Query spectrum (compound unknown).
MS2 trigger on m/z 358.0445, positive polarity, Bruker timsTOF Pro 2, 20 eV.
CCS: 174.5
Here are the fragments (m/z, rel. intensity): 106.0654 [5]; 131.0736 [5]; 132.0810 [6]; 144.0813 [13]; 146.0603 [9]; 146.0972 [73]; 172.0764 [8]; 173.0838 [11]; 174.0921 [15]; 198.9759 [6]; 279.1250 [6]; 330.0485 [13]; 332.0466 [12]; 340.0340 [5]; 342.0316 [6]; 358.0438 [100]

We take [M+H-H2O]+, so the intact neutral weighs 358.0445 + 17.0033 = 375.0478 Da.
The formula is C18H18BrNO3 (+2.1 ppm, RDBE 10).
Top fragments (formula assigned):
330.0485 C17H17BrNO+, loss of carbon monoxide (CO)
174.0921 C11H12NO+, loss of C7H5BrO
173.0838 C11H11NO+, loss of C7H6BrO
146.0972 C10H12N+, loss of C8H5BrO2
144.0813 C10H10N+, loss of C8H7BrO2
Compound: O=C(COc1ccc(Br)cc1CO)N1CCCc2ccccc21; Formula: C18H18BrNO3
